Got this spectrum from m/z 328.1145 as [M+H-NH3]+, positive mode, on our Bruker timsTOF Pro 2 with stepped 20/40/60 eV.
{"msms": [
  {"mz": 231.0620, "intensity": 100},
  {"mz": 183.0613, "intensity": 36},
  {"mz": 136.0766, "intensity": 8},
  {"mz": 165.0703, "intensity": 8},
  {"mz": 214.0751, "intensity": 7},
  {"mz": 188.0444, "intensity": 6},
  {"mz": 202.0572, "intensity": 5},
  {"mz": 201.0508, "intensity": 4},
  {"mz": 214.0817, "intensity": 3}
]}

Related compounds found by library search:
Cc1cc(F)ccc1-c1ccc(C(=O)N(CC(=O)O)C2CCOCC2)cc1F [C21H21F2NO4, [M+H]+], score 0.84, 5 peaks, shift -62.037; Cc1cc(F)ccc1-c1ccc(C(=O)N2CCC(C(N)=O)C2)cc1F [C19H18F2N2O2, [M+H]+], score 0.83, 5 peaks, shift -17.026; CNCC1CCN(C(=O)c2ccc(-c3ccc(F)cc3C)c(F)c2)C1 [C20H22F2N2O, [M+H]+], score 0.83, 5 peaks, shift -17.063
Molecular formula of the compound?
C19H18F2N2O2
Structure, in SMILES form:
Cc1cc(F)ccc1-c1ccc(C(=O)N2CCCC2C(N)=O)cc1F
